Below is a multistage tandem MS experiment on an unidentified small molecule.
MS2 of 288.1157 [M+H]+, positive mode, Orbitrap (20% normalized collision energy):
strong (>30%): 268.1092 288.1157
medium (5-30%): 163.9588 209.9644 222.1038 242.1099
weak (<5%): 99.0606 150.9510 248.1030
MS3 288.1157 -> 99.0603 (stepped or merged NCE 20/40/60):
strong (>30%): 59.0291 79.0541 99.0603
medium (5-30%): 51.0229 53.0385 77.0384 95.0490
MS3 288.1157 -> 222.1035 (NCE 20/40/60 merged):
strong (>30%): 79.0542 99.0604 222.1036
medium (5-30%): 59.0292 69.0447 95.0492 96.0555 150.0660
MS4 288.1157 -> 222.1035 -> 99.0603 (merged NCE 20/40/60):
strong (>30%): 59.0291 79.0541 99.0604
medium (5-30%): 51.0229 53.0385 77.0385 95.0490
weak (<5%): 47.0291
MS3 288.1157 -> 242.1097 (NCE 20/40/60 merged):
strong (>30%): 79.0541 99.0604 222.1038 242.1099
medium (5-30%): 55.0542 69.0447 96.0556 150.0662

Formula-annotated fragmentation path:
C12H16F2N3O3+ -(C6H8FN3O3)-> C6H8F+
C12H16F2N3O3+ -(CH3FO2)-> C11H13FN3O+ -(C5H5N3O)-> C6H8F+
C12H16F2N3O3+ -(CH2O2)-> C11H14F2N3O+
FORMULA	C12H15F2N3O3
SMILES	O=C(O)Cn1cc(NC(=O)C2CCC(F)(F)CC2)cn1
